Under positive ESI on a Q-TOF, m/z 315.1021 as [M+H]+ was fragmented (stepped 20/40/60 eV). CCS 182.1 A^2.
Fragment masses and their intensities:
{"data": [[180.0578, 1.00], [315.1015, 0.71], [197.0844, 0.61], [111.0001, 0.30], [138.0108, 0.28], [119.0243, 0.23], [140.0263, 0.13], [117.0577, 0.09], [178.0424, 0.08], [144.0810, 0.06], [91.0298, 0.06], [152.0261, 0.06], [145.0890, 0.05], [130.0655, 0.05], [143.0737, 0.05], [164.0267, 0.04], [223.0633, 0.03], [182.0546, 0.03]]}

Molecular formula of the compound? C16H15ClN4O
Note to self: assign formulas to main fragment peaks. 197.0844 C10H14ClN2+, 180.0578 C10H11ClN+, 111.0001 C6H4Cl+
What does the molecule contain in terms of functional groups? amide; aniline nitrogen; nitrile; benzene ring; pyrrolidine; aryl chloride
Elucidated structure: N#Cc1c[nH]c(C(=O)NC2CCN(c3cccc(Cl)c3)C2)c1
